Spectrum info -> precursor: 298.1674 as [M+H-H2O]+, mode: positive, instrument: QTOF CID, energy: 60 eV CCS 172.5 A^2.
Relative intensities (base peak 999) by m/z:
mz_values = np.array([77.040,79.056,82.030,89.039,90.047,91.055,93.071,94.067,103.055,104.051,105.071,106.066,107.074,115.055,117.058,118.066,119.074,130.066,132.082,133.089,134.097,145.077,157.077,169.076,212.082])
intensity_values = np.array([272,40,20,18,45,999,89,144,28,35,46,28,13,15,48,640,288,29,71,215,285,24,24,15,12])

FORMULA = C16H21N5O2
SMILES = CCc1ccc(-c2nnn(CC(=O)NCC3CCCO3)n2)cc1
